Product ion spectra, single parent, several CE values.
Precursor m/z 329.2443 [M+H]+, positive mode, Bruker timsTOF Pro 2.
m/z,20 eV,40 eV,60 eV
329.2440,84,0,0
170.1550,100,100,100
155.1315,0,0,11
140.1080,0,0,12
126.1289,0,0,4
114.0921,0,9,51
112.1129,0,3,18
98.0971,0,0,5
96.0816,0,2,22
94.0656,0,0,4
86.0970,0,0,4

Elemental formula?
C17H32N2O4
SMILES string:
CC(C)CC(NC(=O)C(C(C)C)N1CC(C)OC(C)C1)C(=O)O
